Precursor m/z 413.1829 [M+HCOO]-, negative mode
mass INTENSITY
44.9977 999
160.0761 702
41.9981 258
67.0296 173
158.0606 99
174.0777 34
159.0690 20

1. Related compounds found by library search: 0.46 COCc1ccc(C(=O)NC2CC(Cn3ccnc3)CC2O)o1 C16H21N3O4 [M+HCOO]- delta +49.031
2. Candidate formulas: C20H24N4O3 (-0.4 ppm), C11H26FN8O3P (-0.7 ppm), C20H32O2S2 (+0.9 ppm); 29 CHNOPSFCl formulas within 5 ppm
3. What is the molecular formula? C20H24N4O3
4. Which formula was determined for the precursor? C21H25N4O5-
5. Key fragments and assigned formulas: 160.0761 C10H10NO-; 67.0296 C3H3N2-; 41.9981 CNO-
6. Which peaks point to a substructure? 41.9981 = cyanate
7. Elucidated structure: O=C1CCc2cc(CC(=O)NC3CC(Cn4cccn4)CC3O)ccc2N1
8. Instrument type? Orbitrap ID-X
9. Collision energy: NCE 60%
